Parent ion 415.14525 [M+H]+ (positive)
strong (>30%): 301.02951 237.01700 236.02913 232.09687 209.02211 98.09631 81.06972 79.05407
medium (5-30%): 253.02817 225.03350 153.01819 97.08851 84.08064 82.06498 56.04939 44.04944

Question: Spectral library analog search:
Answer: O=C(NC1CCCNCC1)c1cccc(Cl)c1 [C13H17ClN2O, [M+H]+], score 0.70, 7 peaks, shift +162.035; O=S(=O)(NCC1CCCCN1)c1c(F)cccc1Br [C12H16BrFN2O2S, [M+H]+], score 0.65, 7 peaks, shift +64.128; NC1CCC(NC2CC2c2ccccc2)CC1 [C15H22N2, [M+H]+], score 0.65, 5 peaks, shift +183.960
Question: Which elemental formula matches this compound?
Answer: C17H20F6N2O3
Question: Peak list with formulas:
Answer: 301.02951 C11H7F6O3+; 232.09687 C13H14NO3+; 98.09631 C6H12N+; 81.06972 C6H9+; 79.05407 C6H7+
Question: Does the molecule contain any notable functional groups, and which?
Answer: amide; secondary amine; benzene ring; piperidine; trifluoromethyl
Question: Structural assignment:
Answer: O=C(NCC1CCCCN1)c1cc(OCC(F)(F)F)ccc1OCC(F)(F)F
Question: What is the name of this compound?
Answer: flecainide
Question: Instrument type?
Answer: Orbitrap ID-X
Question: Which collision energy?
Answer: NCE 60
